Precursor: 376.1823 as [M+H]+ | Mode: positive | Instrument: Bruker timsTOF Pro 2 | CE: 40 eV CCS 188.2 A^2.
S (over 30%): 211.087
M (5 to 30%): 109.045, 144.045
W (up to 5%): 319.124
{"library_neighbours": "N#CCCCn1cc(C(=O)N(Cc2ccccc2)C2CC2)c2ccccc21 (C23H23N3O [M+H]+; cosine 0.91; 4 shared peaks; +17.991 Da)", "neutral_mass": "375.1747", "candidate_formulas": "C23H22FN3O (+0.9 ppm), C17H24F3N3O3 (-5.2 ppm), C18H28F2NO3P (-6.6 ppm), C20H26FN3OS (-8.1 ppm), C11H29N5O7S (-10.0 ppm); 71 CHNOPSFCl formulas within 10 ppm", "formula": "C23H22FN3O", "precursor_ion": "C23H23FN3O+", "fragments": "211.087 C13H11N2O+; 144.045 C9H6NO+; 109.045 C7H6F+", "diagnostic_ions": "109.045 = fluorobenzyl", "smiles": "N#CCCCn1cc(C(=O)N(Cc2ccc(F)cc2)C2CC2)c2ccccc21"}
